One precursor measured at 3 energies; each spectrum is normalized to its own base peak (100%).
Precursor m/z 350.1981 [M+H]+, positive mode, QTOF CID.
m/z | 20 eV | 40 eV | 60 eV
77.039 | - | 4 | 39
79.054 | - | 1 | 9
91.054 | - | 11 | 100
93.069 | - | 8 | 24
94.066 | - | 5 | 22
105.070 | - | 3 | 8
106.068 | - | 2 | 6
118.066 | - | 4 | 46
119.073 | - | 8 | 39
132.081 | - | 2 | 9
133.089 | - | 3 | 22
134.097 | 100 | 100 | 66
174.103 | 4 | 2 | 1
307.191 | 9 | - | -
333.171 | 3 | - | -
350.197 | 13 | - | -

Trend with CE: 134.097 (C9H12N+) dominant early, 91.054 (C7H7+) dominant late.
Q: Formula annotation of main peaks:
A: 134.097 C9H12N+, 133.089 C9H11N+, 119.073 C8H9N+, 118.066 C8H8N+, 93.069 C7H9+, 91.054 C7H7+, 77.039 C6H5+
Q: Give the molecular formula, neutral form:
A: C20H23N5O
Q: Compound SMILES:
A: C(=O)(NCc1cccc(N(C)C)c1)Nc1nn(C)cc1-c1ccccc1
